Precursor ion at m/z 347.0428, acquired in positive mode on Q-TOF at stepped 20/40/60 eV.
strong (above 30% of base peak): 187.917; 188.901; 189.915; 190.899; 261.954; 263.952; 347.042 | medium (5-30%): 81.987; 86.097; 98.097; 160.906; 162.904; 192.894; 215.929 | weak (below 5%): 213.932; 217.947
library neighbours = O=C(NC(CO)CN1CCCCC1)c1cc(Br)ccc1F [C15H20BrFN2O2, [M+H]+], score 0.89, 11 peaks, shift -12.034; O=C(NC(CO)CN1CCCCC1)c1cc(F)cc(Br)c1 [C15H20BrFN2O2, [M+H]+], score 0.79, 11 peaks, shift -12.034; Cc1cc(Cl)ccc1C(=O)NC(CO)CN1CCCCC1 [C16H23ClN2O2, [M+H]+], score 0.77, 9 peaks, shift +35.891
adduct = [M+H]+
formula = C13H19BrN2O2S
fragments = 261.954 C8H9BrNO2S+; 188.901 C5H2BrOS+; 187.917 C5H3BrNS+; 98.097 C6H12N+; 81.987 C4H2S+
groups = amide; alcohol; tertiary amine; piperidine; thiophene; aryl bromide
smiles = s1cc(C(=O)NC(CO)CN2CCCCC2)cc1Br
